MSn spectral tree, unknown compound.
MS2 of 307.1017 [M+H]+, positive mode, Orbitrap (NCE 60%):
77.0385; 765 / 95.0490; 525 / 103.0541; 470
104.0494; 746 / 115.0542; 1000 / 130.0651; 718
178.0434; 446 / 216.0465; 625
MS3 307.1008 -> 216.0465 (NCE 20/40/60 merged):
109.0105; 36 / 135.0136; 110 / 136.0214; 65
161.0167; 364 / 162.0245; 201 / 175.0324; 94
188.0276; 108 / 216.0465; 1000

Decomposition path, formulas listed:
C17H15N4S+ -(C7H7)-> C10H8N4S+
Candidate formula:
C17H14N4S
Report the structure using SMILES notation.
n12c(nnc1-c1ccccc1)SC(c1ccccc1)=CCN2
